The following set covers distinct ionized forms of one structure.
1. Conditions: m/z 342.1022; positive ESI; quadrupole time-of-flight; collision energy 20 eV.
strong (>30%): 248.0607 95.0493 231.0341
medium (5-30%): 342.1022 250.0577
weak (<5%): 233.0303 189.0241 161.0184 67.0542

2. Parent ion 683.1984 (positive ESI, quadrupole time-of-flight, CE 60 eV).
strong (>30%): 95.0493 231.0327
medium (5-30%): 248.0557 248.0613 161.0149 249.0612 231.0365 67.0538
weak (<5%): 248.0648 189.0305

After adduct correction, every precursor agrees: 341.0949 from 342.1022 as [M+H]+; 341.0956 from 683.1984 as [2M+H]+.
Which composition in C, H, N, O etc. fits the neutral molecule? C16H15N5O2S
MS2 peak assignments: from the [M+H]+ precursor, 248.0607 C10H10N5OS+, 231.0341 C10H7N4OS+, 95.0493 C6H7O+
Structure, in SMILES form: CC(NC(=O)CSc1nnc2[nH]c3ccccc3n12)c1ccco1
